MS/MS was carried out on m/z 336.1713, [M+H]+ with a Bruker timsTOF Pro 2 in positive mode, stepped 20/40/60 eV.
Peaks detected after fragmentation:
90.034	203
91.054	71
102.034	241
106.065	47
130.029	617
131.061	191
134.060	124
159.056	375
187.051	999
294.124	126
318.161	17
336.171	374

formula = C20H21N3O2
groups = amide, benzene ring
smiles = Cc1ccccc1N(C(=O)c1nn(C)c(=O)c2ccccc12)C(C)C
